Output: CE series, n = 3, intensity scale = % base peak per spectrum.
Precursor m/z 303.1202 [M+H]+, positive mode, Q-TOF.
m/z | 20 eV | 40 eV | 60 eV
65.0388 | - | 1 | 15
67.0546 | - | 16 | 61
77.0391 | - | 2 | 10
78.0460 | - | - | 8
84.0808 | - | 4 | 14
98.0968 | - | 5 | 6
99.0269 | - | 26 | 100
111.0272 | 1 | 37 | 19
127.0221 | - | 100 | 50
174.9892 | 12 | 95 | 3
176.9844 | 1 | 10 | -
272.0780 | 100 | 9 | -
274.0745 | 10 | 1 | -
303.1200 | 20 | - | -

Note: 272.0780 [C12H18NO2S2+] is the top peak at low CE, replaced by 99.0269 [C5H7S+] once the energy is high.
FORMULA	C13H22N2O2S2
SMILES	CNCC1CCN(S(=O)(=O)c2cc(C)c(C)s2)CC1
